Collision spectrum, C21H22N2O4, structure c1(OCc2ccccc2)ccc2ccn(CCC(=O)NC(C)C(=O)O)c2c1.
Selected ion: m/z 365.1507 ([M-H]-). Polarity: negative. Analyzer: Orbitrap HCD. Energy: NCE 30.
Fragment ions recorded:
mz: 142.050; y: 1000 / mz: 131.037; y: 874 /
mz: 88.040; y: 172; ion: C3H6NO2- / mz: 98.060; y: 107; ion: C5H8NO- /
mz: 222.092; y: 83; ion: C15H12NO-
